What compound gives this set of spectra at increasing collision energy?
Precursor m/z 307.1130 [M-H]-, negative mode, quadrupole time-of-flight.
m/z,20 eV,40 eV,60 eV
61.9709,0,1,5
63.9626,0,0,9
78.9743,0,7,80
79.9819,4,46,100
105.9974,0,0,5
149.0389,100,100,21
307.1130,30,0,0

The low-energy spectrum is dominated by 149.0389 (C4H9N2O2S-), the high-energy spectrum by 79.9819 (H2NO2S-).
Question: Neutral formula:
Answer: C15H20N2O3S
Question: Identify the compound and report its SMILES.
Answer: NS(=O)(=O)C1CCN(C(=O)Cc2ccc3c(c2)CCC3)C1
